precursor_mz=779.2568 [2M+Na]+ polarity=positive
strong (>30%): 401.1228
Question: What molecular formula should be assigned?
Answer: C20H18N4O4
Question: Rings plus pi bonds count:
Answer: 14
Question: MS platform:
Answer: Bruker timsTOF Pro 2
Question: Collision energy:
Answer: 20 eV
Question: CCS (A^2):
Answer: 244.8
